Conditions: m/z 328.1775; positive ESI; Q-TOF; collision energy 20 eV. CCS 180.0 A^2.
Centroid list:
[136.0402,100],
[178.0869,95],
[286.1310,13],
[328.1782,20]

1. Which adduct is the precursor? [M+H]+
2. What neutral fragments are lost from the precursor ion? C3H6 (propene) to 286.1310
3. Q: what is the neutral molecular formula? C17H21N5O2
4. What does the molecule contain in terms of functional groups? amide, nitrile, pyridine, pyrazole
5. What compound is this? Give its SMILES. CCCOc1nc(C)ccc1C(=O)Nc1nn(C(C)C)cc1C#N
